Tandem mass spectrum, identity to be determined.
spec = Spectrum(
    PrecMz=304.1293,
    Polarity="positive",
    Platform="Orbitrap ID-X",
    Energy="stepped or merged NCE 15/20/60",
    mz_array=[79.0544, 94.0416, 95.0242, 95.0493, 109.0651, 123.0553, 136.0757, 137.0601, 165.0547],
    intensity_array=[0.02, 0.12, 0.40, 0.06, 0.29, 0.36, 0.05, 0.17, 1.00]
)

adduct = [M+H]+
neutral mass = 303.1219
precursor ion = C15H18N3O4+
fragments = 165.0547 C9H9O3+; 137.0601 C8H9O2+; 123.0553 C6H7N2O+; 109.0651 C7H9O+; 95.0242 C4H3N2O+
formula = C15H17N3O4
rdbe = 9
groups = carboxylic acid; amide; methoxy; benzene ring; pyrazole
smiles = N(C(=O)c1cnn(CC)c1)C(C(=O)O)c1ccc(OC)cc1
